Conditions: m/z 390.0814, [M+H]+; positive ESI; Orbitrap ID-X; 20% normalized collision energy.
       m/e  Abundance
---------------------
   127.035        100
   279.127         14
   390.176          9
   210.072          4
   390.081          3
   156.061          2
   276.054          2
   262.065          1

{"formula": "C19H14ClF2N3O2", "smiles": "O=C1CC(c2nc(-c3ccccc3Cl)no2)CN1Cc1ccc(F)cc1F"}
